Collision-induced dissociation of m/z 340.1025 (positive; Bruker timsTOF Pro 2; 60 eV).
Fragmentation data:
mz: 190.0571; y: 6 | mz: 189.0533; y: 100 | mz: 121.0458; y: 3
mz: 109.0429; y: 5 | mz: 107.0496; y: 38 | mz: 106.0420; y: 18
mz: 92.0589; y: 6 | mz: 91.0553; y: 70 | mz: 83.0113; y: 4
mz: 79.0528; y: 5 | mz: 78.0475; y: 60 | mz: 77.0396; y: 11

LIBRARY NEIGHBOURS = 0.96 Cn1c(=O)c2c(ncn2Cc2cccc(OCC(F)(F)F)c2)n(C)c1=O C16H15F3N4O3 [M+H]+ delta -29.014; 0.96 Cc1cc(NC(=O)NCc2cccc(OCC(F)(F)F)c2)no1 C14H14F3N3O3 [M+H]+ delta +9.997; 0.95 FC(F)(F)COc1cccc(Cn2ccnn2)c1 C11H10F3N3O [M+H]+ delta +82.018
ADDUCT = [M+H]+
FORMULA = C14H12F3N5O2
FRAGMENTS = 189.0533 C9H8F3O+, 107.0496 C7H7O+, 83.0113 C2H2F3+
RDBE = 10
SMILES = Cn1ncc2c(=O)n(Cc3cccc(OCC(F)(F)F)c3)nnc21
